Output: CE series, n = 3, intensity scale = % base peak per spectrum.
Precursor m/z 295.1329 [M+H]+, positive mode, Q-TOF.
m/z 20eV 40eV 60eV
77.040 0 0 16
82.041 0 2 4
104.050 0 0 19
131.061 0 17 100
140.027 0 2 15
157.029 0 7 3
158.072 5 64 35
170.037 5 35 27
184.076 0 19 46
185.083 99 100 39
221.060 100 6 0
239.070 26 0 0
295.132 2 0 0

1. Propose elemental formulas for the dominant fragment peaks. 239.070 C10H12ClN4O+; 221.060 C10H10ClN4+; 185.083 C10H9N4+; 170.037 C8H9ClNO+; 140.027 C7H7ClN+; 104.050 C7H6N+; 77.040 C6H5+
2. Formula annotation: C14H19ClN4O
3. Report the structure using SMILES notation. c1cc(Cl)c(NCc2ncnn2C(C)(C)C)cc1CO
